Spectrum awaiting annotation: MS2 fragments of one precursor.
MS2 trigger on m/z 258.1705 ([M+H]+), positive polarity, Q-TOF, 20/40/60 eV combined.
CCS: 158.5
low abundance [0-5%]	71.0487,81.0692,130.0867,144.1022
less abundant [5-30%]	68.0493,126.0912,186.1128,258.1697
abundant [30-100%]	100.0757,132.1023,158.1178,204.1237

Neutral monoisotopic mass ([M+H]+): 258.1705 - 1.0073 = 257.1632 Da
Mass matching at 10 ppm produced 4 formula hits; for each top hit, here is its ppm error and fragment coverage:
C13H23NO4 +2.0 ppm, 99%
C14H19N5 -3.2 ppm, 46%
C11H20FN5O -7.6 ppm, 27%
Fragment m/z 132.1023 (C6H14NO2+) is derivable from C13H23NO4 only; C14H19N5 lacks the atoms for it.
Assigned: C13H23NO4; ppm error +2.0; rings + double bonds 3.
With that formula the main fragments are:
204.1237 C9H18NO4+, loss of C4H6
186.1128 C9H16NO3+, loss of C4H8O
158.1178 C8H16NO2+, loss of C5H8O2
144.1022 C7H14NO2+, loss of C6H10O2
132.1023 C6H14NO2+, loss of C7H10O2
130.0867 C6H12NO2+, loss of C7H12O2
126.0912 C7H12NO+, loss of C6H12O3
100.0757 C5H10NO+, loss of C8H14O3
68.0493 C4H6N+, loss of C9H18O4
Which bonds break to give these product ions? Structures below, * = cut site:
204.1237 *OC(C)C(=O)N1CC(OC)C(OC)C1
186.1128 *C(C)C(=O)N1CC(OC)C(OC)C1
144.1022 *N(*)C(=O)C(C)OCC1CC1
132.1023 *N1CC(OC)C(OC)C1
Verdict: C(C)(OCC1CC1)C(=O)N1CC(OC)C(OC)C1 (formula C13H23NO4).
